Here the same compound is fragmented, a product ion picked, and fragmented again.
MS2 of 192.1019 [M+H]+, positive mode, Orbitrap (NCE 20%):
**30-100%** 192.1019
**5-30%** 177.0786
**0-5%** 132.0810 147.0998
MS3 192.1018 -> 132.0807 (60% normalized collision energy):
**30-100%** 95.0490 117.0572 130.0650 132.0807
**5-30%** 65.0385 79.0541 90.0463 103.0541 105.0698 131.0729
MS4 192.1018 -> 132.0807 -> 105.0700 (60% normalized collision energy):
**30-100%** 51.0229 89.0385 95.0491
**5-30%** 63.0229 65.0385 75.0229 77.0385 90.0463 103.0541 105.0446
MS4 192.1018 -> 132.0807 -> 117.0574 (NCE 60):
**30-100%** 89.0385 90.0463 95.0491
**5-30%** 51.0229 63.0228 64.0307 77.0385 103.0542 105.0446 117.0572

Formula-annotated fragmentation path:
C11H14NO2+ -(C2H4O2)-> C9H10N+ -(CHN)-> C8H9+
C11H14NO2+ -(C2H4O2)-> C9H10N+ -(CH3)-> C8H7N+
FORMULA	C11H13NO2
SMILES	N1(C)CCc2cc(CC(=O)O)ccc21
